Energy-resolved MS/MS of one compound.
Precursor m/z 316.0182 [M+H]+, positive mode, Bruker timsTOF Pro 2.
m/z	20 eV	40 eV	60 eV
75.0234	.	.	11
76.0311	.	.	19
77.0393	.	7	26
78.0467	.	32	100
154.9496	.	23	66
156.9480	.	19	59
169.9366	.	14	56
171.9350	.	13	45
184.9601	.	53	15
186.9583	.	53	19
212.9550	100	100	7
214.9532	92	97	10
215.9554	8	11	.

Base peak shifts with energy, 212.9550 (C8H6BrO2+) first, then 78.0467 (C6H6+) at the top of the ramp.
fragments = 212.9550 C8H6BrO2+; 184.9601 C7H6BrO+; 169.9366 C6H3BrO+; 154.9496 C6H4Br+; 78.0467 C6H6+; 77.0393 C6H5+; 76.0311 C6H4+; 75.0234 C6H3+
formula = C12H14BrNO4
smiles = COc1cc(C(=O)N(C)CCC(=O)O)ccc1Br
